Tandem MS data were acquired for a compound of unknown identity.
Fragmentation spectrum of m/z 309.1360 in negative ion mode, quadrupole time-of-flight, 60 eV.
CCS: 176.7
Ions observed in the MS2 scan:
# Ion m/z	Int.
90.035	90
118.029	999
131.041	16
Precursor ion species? [M-H]-
So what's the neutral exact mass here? 310.1430
Parent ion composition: C17H17N4O2-
Annotate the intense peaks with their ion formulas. 118.029 C7H4NO-; 90.035 C6H4N-
State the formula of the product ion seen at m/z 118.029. C7H4NO-
Which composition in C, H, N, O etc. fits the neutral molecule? C17H18N4O2
Key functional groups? amide, nitrile, benzene ring, pyrazole
Structure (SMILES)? Cc1n[nH]c(C)c1CC(=O)N1CC(Oc2ccc(C#N)cc2)C1
Which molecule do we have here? 4-({1-[2-(3,5-dimethyl-1H-pyrazol-4-yl)acetyl]azetidin-3-yl}oxy)benzonitrile
